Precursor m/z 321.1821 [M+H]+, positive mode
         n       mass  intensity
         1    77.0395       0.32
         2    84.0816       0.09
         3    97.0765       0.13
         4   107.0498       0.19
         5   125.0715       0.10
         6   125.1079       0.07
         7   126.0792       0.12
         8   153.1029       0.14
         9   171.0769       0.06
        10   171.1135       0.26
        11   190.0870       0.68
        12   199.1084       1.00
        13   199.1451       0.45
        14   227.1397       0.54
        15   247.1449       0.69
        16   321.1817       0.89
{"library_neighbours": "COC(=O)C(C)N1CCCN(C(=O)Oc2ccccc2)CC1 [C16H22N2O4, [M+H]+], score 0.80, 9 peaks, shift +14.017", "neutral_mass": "320.1736", "candidate_formulas": "C20H23F3 (-1.1 ppm), C17H30ClFS (+2.3 ppm), C17H24N2O4 (+3.8 ppm); 29 CHNOPSFCl formulas within 10 ppm", "formula": "C17H24N2O4", "diagnostic_ions": "77.0395 = phenyl", "smiles": "C1CN(C(=O)Oc2ccccc2)CCN(C(C)C(=O)OCC)C1", "instrument": "Bruker timsTOF Pro 2", "collision_energy": "20/40/60 eV combined"}
